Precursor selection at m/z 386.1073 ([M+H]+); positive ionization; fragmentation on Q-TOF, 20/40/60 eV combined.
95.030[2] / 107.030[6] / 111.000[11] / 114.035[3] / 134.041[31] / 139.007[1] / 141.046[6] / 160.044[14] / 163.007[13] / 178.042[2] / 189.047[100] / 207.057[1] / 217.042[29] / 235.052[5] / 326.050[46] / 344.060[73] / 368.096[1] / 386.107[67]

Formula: C20H17ClFN3O2
Precursor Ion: C20H18ClFN3O2+
Fragments: 344.060 C17H12ClFN3O2+; 326.050 C17H10ClFN3O+
Smiles: CC(C)N(C(=O)c1nn(-c2cccc(F)c2)ccc1=O)c1ccc(Cl)cc1
